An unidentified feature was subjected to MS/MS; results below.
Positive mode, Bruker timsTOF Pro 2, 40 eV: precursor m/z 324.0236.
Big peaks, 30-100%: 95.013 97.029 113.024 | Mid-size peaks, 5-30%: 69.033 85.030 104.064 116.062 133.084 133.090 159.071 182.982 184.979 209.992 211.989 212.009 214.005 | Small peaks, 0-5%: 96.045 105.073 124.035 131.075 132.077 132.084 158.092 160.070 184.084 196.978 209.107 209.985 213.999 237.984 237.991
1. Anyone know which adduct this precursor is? [M+H]+
2. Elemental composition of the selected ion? C14H15BrNO3+
3. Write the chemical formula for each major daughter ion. 212.009 C9H11BrN+, 209.992 C9H9BrN+, 116.062 C9H8+, 113.024 C5H5O3+, 97.029 C5H5O2+, 95.013 C5H3O2+, 85.030 C4H5O2+, 69.033 C4H5O+
4. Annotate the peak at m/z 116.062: C9H8+
5. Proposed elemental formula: C14H14BrNO3
6. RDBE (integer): 8
7. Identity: 1-(5-bromo-1,2,3,4-tetrahydroisoquinoline-2-carbonyl)cyclopropane-1-carboxylic acid
8. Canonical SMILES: O=C(O)C1(C(=O)N2CCc3c(Br)cccc3C2)CC1
